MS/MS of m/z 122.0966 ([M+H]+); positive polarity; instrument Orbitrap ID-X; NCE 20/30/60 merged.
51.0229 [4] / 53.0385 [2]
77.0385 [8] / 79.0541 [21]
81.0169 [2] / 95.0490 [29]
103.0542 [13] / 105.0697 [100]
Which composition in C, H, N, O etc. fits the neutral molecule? C8H11N. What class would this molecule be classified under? Benzenoids > Benzene and substituted derivatives > Phenethylamines. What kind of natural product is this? Alkaloids > Tyrosine alkaloids. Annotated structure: NCCc1ccccc1. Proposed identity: Phenethylamine. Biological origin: Senegalia berlandieri, Homo sapiens and 10 more.
